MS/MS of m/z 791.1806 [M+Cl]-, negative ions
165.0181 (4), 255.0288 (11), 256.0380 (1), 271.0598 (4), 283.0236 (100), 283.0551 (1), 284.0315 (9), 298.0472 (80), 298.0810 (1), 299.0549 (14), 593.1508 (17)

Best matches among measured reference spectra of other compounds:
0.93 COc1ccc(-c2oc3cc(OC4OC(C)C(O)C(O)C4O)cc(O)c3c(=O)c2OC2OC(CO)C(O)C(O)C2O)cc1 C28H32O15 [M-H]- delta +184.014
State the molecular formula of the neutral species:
C33H40O20
Which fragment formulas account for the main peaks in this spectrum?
593.1508 C27H29O15-
What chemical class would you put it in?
Phenylpropanoids and polyketides / Flavonoids
Biosynthetic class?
Shikimates and Phenylpropanoids > Flavonoids > Flavonols
What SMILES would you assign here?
COc1cc(O)c2c(=O)c(OC3OC(CO)C(O)C(O)C3OC3OCC(O)(CO)C3O)c(-c3ccc(OC4OC(CO)C(O)C(O)C4O)cc3)oc2c1
Title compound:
Complanatoside b
Documented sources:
Astragalus complanatus
MS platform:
Orbitrap ID-X
Collision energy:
NCE 20/30/60 merged
